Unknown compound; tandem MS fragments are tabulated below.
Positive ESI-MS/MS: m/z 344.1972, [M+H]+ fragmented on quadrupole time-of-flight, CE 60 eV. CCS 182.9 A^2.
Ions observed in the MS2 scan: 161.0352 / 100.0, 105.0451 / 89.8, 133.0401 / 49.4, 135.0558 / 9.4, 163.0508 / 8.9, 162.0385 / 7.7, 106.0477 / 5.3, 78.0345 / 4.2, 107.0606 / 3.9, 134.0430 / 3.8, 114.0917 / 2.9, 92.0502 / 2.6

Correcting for [M+H]+, the parent compound comes out at 344.1972 - 1.0073 = 343.1899 Da.
A 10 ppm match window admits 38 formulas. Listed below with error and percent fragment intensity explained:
C19H25N3O3 +1.0 ppm, 94%
C13H26N7O2P +4.0 ppm, 61%
C12H22FN9O2 +5.5 ppm, 61%
On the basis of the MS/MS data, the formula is C19H25N3O3 (+1.0 ppm; 9 rings and double bonds).
MS2 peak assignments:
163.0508 C8H7N2O2+, loss of C11H19NO
161.0352 C8H5N2O2+, loss of C11H21NO
135.0558 C7H7N2O+, loss of C12H19NO2
133.0401 C7H5N2O+, loss of C12H21NO2
107.0606 C6H7N2+, loss of C13H19NO3
105.0451 C6H5N2+, loss of C13H21NO3
78.0345 C5H4N+, loss of C14H22N2O3
The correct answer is 1-(2,2-dimethylpropyl)-7-{2-oxa-6-azaspiro[3.4]octane-6-carbonyl}-2,3-dihydro-1H-1,3-benzodiazol-2-one, C19H25N3O3, SMILES CC(C)(C)Cn1c(=O)[nH]c2cccc(C(=O)N3CCC4(COC4)C3)c21.
